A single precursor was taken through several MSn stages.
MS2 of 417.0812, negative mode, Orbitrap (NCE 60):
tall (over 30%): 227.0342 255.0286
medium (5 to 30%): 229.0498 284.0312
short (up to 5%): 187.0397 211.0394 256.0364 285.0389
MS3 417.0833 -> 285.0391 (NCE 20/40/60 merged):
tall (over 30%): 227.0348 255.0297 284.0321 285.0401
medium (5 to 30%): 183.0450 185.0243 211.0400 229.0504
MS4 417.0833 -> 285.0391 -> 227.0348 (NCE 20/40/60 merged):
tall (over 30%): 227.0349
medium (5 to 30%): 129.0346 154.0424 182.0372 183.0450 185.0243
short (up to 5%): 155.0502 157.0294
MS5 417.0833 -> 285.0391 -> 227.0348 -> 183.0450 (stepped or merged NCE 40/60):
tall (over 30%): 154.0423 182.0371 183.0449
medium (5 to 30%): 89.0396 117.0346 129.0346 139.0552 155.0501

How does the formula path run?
C20H17O10- -(C5H8O4)-> C15H9O6- -(C2H2O2)-> C13H7O4- -(CO2)-> C12H7O2-
adduct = [M-H]-
formula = C20H18O10
class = Flavonoids / Flavonoid glycosides
np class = Shikimates and Phenylpropanoids; Flavonoids; Flavonols
smiles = O=c1c(OC2OC(CO)C(O)C2O)c(-c2ccc(O)cc2)oc2cc(O)cc(O)c12
name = Juglanin
reported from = Rosa gallica, Polygonum aviculare, among others
